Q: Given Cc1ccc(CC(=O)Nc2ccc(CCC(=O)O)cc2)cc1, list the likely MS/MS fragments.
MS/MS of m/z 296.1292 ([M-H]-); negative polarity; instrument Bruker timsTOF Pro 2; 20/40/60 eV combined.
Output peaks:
strong (>30%): 164.0712 190.0513 296.1289
medium (5-30%): 92.0515 120.0836 131.0503 146.0596 252.1372
Collision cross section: 183.1
